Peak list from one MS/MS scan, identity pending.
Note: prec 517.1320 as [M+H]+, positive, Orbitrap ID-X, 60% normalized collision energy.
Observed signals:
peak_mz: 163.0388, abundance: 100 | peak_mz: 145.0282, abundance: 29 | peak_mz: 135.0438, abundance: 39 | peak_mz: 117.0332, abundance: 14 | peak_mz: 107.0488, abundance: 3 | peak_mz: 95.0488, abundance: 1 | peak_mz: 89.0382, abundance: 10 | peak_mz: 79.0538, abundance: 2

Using [M+H]+, the arithmetic 517.1320 - 1.0073 gives 516.1247 Da for M.
Of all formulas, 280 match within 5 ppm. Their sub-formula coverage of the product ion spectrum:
C25H21ClN8OS -0.1 ppm, 100%
C27H18F2N4O5 +0.4 ppm, 100%
C22H24N6O5S2 -0.5 ppm, 100%
C25H24O12 -4.0 ppm, 100%
Equal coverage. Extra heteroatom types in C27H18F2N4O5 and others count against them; C25H24O12 stands (-4.0 ppm, RDBE 14).
Going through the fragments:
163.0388 C9H7O3+, loss of C16H18O9; caffeoyl acylium
145.0282 C9H5O2+, loss of C16H20O10
135.0438 C8H7O2+, loss of C17H18O10
117.0332 C8H5O+, loss of C17H20O11
107.0488 C7H7O+, loss of C18H18O11
89.0382 C7H5+, loss of C18H20O12
The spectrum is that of 1,4-Dicaffeoylquinic acid, C25H24O12, SMILES O=C(C=Cc1ccc(O)c(O)c1)OC1C(O)CC(OC(=O)C=Cc2ccc(O)c(O)c2)(C(=O)O)CC1O.
Biosynthesis-based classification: Shikimates and Phenylpropanoids / Phenylpropanoids (C6-C3)
